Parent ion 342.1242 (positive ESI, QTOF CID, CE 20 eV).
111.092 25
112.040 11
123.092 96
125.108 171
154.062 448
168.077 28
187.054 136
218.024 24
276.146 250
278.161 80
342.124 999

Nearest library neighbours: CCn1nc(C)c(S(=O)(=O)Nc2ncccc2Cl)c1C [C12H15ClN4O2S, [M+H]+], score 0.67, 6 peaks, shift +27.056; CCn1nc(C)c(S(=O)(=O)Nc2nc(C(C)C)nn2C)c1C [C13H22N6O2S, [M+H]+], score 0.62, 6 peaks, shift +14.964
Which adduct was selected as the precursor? [M+H]+
Mass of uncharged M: 341.1158
Formulas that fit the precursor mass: C12H17FN7O2P (+1.1 ppm), C13H19N5O4S (+3.4 ppm), C12H22Cl2FN5O (-4.8 ppm), C11H21FN3O6P (+5.1 ppm), C16H21FNO4P (-6.7 ppm); 64 CHNOPSFCl formulas within 10 ppm
MolecularFormula: C13H19N5O4S
m/z 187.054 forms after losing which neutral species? C6H9N3O2
What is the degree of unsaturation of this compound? 7
Compound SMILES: CCn1nc(C)c(S(=O)(=O)Nc2cc(C(=O)OC)n(C)n2)c1C
